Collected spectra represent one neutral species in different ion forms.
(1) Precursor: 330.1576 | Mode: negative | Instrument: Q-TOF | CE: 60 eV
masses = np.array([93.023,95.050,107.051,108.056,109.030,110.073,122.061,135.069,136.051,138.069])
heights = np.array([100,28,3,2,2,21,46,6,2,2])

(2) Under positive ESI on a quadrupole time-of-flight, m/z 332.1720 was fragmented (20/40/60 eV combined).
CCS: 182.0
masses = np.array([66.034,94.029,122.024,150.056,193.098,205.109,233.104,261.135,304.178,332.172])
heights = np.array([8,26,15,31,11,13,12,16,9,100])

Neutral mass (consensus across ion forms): 331.1649 from 330.1576 as [M-H]-, 331.1647 from 332.1720 as [M+H]+
Q: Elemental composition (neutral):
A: C16H21N5O3
Q: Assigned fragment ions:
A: from the [M-H]- precursor, 135.069 C6H7N4-, 122.061 C7H8NO-, 110.073 C5H8N3-
Q: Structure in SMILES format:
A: CCOc1cc(C(=O)N2CCOC(c3nc(CC)n[nH]3)C2)ccn1
